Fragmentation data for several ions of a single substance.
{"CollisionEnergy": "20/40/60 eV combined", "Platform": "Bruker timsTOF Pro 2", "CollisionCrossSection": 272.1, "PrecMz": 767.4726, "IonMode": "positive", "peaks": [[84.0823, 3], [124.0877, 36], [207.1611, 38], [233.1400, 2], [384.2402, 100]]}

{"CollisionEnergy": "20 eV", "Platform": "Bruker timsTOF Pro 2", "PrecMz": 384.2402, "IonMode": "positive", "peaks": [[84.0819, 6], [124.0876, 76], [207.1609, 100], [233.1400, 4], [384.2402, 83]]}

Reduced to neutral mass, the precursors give 383.2327 from 767.4726 as [2M+H]+, 383.2329 from 384.2402 as [M+H]+.
Chemical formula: C21H29N5O2
Exercise: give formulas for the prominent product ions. from the [2M+H]+ precursor, 384.2402 C21H30N5O2+; 207.1611 C11H19N4+; 124.0877 C6H10N3+; 84.0823 C5H10N+
Which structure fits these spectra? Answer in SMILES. CCOc1ccccc1CNC(=O)N1CCCCC1c1nnc2n1CCCC2
